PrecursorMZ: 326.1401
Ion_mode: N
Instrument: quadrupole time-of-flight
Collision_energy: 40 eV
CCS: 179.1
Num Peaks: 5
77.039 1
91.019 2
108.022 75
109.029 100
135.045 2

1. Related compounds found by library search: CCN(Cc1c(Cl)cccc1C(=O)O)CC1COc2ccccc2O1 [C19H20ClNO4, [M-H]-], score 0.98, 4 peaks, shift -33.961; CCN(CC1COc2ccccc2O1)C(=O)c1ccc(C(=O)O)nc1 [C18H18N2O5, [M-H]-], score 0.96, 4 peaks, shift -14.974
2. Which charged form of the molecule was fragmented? [M-H]-
3. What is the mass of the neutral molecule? 327.1471
4. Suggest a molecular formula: C19H21NO4
5. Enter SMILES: CCN(Cc1ccccc1C(=O)O)CC1COc2ccccc2O1
